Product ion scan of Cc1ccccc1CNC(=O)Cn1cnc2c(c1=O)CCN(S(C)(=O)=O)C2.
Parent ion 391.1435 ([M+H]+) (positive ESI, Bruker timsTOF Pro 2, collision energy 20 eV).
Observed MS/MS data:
105.071   31, 190.062   3, 270.055   100, 272.051   7, 391.144   23.
